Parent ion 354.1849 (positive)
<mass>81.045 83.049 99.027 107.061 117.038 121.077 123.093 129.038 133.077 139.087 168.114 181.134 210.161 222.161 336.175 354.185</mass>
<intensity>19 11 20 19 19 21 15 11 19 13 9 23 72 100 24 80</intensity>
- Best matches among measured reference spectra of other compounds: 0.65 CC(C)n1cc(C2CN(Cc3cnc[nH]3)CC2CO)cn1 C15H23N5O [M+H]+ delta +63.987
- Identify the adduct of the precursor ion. [M+H]+
- What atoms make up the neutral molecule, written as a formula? C17H27N3O3S
- Give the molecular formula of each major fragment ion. 336.175 C17H26N3O2S+; 222.161 C12H20N3O+; 210.161 C11H20N3O+; 181.134 C10H17N2O+; 133.077 C8H9N2+; 121.077 C7H9N2+; 107.061 C6H7N2+; 99.027 C5H7S+
- Structure, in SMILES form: CC(C)n1cc(C2CN(C(=O)C3(O)CCSCC3)CC2CO)cn1
- What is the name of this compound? 4-[(3S,4R)-3-(hydroxymethyl)-4-[1-(propan-2-yl)-1H-pyrazol-4-yl]pyrrolidine-1-carbonyl]thian-4-ol
- Instrument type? Bruker timsTOF Pro 2
- Collision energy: stepped 20/40/60 eV
- CCS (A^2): 189.2
